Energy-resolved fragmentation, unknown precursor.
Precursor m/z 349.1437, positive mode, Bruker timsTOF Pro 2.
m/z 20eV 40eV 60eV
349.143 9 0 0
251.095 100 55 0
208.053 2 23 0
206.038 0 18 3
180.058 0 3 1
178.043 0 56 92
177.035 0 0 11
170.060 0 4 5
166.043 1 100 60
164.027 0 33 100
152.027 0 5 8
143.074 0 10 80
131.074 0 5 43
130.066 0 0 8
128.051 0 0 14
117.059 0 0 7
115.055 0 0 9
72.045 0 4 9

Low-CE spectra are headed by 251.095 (C13H16ClN2O+); high-CE spectra are headed by 164.027 (C9H7ClN+).
Adduct	[M+H]+
Fragments	251.095 C13H16ClN2O+; 208.053 C11H11ClNO+; 206.038 C11H9ClNO+; 178.043 C10H9ClN+; 166.043 C9H9ClN+; 164.027 C9H7ClN+; 143.074 C10H9N+; 131.074 C9H9N+
Formula	C17H21ClN4O2
Smiles	CN(C)C(=O)CC1CN(Cc2nnc(CC)o2)c2ccc(Cl)cc21
